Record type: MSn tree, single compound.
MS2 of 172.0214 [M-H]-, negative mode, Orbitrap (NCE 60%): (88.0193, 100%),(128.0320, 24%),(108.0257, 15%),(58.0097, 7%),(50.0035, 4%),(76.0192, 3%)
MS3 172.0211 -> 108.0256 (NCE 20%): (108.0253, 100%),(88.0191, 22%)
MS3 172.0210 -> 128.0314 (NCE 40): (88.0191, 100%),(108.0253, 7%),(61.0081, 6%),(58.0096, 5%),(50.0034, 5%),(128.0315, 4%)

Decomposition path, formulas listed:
C7H4F2NO2- -(CHFO2)-> C6H3FN-
C7H4F2NO2- -(CO2)-> C6H4F2N-
So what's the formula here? C7H5F2NO2. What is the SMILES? O=C(O)c1ccc(C(F)F)nc1. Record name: 6-(DIFLUOROMETHYL)NICOTINIC ACID.
